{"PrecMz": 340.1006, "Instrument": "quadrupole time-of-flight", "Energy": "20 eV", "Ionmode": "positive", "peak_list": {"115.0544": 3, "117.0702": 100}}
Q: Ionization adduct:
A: [M+H]+
Q: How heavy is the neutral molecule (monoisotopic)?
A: 339.0929
Q: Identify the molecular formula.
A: C19H17NO3S
Q: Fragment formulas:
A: 117.0702 C9H9+
Q: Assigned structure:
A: O=S(=O)(CC=Cc1ccccc1)Cc1coc(-c2ccccc2)n1
